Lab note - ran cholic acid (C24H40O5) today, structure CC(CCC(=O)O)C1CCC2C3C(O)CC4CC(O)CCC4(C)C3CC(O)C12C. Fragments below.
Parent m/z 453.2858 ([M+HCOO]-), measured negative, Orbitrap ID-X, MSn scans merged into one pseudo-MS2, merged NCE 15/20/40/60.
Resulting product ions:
407.2785(100%) "C24H39O5-"
363.2889(3%) "C23H39O3-"
345.2785(3%) "C23H37O2-"
343.2628(14%) "C23H35O2-"
341.2471(2%) "C23H33O2-"
325.2522(4%) "C23H33O-"
289.2162(9%) "C19H29O2-"
251.2007(3%) "C16H27O2-"
95.0499(4%) "C6H7O-"
69.0342(4%) "C4H5O-"
